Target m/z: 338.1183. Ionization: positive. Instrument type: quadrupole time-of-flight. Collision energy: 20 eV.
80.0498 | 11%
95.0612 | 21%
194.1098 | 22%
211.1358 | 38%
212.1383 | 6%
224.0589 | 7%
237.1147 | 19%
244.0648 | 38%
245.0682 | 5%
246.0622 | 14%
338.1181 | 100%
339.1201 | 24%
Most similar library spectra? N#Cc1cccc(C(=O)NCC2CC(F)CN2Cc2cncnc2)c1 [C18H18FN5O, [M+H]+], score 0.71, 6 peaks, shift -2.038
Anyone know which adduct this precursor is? [M+H]+
Neutral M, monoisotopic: 337.1106
Candidate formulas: C15H17ClFN5O (+1.4 ppm), C9H18F3N3O7 (+4.0 ppm), C8H19F3N5O4P (-4.9 ppm), C12H21ClFN5OS (-8.6 ppm); 67 CHNOPSFCl formulas within 10 ppm
Suggest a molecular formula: C15H17ClFN5O
Unsaturation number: 9
Substructures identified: amide, tertiary amine, pyrrolidine, pyrimidine, aryl chloride
Which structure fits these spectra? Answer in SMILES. O=C(NCC1CC(F)CN1Cc1cncnc1)c1cc(Cl)c[nH]1
Compound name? 4-chloro-N-{[(2S,4S)-4-fluoro-1-[(pyrimidin-5-yl)methyl]pyrrolidin-2-yl]methyl}-1H-pyrrole-2-carboxamide
